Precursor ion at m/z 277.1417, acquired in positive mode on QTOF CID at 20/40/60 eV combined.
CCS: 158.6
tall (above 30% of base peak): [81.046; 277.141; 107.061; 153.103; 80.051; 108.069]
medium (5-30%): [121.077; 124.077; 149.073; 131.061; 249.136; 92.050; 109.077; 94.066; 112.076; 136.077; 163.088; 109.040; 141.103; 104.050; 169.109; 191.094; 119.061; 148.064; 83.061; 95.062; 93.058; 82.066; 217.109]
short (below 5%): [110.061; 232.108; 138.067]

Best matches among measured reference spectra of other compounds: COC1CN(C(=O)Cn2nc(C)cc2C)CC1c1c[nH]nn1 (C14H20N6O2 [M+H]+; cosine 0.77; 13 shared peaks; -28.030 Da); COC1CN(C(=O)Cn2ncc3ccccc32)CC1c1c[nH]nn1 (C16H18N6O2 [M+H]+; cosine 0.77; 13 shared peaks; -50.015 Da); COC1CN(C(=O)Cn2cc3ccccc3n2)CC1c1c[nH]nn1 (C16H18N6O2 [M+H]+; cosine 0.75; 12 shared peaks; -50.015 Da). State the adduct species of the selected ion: [M+H]+. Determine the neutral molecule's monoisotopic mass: 276.1335. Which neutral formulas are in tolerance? C7H19F3N6S (+0.1 ppm), C12H16N6O2 (+3.4 ppm), C14H22F2OS (-5.5 ppm), C17H18F2O (+6.7 ppm); 18 CHNOPSFCl formulas within 10 ppm. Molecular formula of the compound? C12H16N6O2. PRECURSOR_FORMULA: C12H17N6O2+. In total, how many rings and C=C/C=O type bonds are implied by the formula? 8. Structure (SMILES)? COC1CN(C(=O)Cn2cccn2)CC1c1c[nH]nn1.
